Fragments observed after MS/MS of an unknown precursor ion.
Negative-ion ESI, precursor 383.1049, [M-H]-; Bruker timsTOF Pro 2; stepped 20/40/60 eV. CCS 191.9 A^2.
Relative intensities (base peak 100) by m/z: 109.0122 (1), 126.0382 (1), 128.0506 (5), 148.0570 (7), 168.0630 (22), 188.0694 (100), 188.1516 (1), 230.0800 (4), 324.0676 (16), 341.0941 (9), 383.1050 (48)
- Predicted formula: C18H19F3N2O2S
- Connectivity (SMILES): CC(=O)NC(CC(=O)Nc1cccc(CCC(F)(F)F)c1)c1cccs1
